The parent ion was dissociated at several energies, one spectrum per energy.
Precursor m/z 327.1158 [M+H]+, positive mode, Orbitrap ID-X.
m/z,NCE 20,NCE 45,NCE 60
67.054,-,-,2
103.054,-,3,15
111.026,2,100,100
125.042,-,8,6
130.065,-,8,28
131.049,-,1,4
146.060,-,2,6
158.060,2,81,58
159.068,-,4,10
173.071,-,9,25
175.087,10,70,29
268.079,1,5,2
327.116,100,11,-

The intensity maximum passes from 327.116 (C18H19N2O2S+) at low energy to 111.026 (C6H7S+) at high energy.
- Which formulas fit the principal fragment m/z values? 175.087 C10H11N2O+, 173.071 C10H9N2O+, 159.068 C10H9NO+, 158.060 C10H8NO+, 130.065 C9H8N+, 111.026 C6H7S+
- Molecular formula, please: C18H18N2O2S
- Suggested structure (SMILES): C(Cc1sccc1C)C(=O)NCc1cncc(-c2ccoc2)c1
